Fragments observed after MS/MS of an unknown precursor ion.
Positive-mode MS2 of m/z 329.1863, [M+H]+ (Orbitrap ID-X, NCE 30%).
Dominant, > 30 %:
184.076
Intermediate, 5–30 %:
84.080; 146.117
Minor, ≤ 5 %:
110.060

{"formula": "C19H24N2O3", "smiles": "O=C(c1c[nH]cc1Cc1ccccc1)N1CCC(OCCO)CC1"}
